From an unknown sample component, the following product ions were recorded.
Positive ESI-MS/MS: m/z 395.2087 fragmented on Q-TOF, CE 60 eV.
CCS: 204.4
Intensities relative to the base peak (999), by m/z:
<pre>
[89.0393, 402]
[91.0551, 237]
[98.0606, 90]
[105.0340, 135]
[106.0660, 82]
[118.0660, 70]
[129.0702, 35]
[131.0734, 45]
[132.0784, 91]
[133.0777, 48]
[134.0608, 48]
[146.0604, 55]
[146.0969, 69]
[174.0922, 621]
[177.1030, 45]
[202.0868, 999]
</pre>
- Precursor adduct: [M+H]+
- The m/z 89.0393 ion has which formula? C7H5+
- Characteristic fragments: 105.0340 = benzoyl, 91.0551 = benzyl/tropylium
- What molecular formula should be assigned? C22H26N4O3
- Rings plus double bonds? 12
- Which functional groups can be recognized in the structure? amide, lactam, aniline nitrogen, benzene ring, pyridine, morpholine
- Translate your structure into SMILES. O=C(NCc1cccc(N2CCOCC2)n1)c1ccc(CN2CCCC2=O)cc1
